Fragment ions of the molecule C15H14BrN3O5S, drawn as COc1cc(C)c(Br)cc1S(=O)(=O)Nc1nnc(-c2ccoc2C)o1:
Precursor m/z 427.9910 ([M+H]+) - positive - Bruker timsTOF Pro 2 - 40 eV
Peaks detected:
+++ (> 30 %): 92.0627 [C7H8+] 168.9655 [C7H6Br+]
++ (5–30 %): 90.0466 [C7H6+] 91.0550 [C7H7+] 108.0575 109.0287 119.0501 [C8H7O+] 120.0584 165.0531 170.9810 [C7H8Br+] 183.9521 196.9725 198.9756 [C8H8BrO+] 214.9712 262.9385 [C8H8BrO3S+]
